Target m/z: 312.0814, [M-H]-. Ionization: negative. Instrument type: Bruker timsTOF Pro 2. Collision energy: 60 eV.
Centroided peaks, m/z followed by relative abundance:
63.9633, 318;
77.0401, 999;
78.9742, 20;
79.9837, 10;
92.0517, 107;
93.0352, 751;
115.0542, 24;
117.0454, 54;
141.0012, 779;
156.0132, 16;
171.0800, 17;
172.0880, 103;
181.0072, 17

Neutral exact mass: 313.0885. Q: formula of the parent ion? C16H14N3O2S-. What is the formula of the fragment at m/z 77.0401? C6H5-. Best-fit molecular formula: C16H15N3O2S. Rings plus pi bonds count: 11. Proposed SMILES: Cc1ccccc1-c1cc(NS(=O)(=O)c2ccccc2)[nH]n1.
